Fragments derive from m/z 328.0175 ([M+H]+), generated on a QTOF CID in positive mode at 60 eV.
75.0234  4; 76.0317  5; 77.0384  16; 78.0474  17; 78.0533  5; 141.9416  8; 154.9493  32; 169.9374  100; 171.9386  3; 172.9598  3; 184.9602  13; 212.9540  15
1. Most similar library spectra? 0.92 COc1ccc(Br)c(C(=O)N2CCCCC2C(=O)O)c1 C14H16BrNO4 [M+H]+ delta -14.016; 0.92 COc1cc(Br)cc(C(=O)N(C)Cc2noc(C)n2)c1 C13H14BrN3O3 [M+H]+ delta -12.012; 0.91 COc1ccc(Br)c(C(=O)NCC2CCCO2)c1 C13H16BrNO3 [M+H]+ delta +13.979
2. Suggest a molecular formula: C13H14BrNO4
3. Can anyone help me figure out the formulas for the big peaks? 212.9540 C8H6BrO2+; 169.9374 C6H3BrO+; 154.9493 C6H4Br+; 78.0474 C6H6+; 77.0384 C6H5+
4. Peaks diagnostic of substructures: 77.0384 = phenyl
5. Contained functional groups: carboxylic acid, amide, methoxy, benzene ring, aryl bromide
6. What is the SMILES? COc1ccc(Br)c(C(=O)N(CC(=O)O)C2CC2)c1
